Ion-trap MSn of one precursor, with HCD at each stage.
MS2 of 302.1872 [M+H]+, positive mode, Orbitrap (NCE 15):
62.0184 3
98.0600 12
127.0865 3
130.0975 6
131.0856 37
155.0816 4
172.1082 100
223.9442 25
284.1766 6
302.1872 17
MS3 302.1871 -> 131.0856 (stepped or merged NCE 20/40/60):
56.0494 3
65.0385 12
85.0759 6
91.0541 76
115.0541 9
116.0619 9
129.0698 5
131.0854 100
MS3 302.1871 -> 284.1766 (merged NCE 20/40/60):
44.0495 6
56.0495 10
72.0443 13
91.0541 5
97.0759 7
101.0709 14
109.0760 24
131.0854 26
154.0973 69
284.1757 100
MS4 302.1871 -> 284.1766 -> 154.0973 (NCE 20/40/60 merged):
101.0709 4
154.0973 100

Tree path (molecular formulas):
C17H24N3O2+ -(C7H13N3O2)-> C10H11+
C17H24N3O2+ -(H2O)-> C17H22N3O+ -(C10H10)-> C7H12N3O+
FORMULA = C17H23N3O2
SMILES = O=C1CCN(CC(=O)NC2CCCc3ccccc32)CCN1
